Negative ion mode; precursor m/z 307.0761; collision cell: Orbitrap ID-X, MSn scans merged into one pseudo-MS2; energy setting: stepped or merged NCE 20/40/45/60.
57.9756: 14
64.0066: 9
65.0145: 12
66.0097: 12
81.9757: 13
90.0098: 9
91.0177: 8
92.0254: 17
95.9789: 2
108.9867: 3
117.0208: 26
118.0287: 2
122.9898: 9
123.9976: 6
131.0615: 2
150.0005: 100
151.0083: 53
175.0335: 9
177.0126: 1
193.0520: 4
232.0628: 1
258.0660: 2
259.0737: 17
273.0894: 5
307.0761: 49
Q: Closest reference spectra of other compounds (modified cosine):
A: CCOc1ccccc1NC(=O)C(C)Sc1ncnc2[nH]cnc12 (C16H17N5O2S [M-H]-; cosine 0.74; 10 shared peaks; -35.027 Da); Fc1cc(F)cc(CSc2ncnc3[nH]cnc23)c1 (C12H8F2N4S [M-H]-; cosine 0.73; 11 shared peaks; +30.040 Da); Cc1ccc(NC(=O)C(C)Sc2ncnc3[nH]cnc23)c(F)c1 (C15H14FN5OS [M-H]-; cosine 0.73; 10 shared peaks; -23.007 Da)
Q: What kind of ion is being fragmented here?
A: [M-H]-
Q: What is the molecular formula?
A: C15H12N6S
Q: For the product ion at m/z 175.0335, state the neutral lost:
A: C6H4N4
Q: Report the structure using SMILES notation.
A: Cc1nc2ccccc2nc1CSc1ncnc2nc[nH]c12
